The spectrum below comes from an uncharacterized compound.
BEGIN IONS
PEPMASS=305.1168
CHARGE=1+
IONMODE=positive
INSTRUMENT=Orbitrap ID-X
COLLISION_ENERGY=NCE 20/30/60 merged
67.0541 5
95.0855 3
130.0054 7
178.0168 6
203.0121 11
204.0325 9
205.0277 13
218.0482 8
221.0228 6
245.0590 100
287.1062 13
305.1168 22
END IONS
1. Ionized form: [M+H]+
2. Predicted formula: C15H17ClN4O
3. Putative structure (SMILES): CC(O)CC1CCCN1c1nc2cc(Cl)ccn2c1C#N
